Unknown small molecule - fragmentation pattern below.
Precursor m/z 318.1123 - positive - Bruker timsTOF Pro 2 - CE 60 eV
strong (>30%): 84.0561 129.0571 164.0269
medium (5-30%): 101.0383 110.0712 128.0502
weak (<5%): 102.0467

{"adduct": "[M+H]+", "precursor_ion": "C15H17ClN5O+", "formula": "C15H16ClN5O", "groups": "amide; benzene ring; indole; aryl chloride", "smiles": "CC(NC(=O)Cc1c[nH]c2cc(Cl)ccc12)c1nncn1C", "name": "2-(6-chloro-1H-indol-3-yl)-N-[1-(4-methyl-4H-1,2,4-triazol-3-yl)ethyl]acetamide"}
